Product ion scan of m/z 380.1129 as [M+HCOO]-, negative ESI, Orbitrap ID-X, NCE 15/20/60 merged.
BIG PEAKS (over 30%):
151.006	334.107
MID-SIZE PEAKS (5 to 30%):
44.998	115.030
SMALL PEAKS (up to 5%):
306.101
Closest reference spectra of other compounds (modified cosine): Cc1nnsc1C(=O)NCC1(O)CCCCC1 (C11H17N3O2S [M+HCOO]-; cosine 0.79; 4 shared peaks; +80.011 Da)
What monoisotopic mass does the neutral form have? 335.1149
Formula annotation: C15H18ClN5O2
Formula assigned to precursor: C16H19ClN5O4-
Identify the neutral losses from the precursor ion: CH2O2 (formic acid from the adduct) to 334.107
Functional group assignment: amide; benzene ring; aryl chloride
What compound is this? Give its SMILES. CC1(C)CC(NC(=O)c2ccc(-n3cnnn3)cc2Cl)CCO1
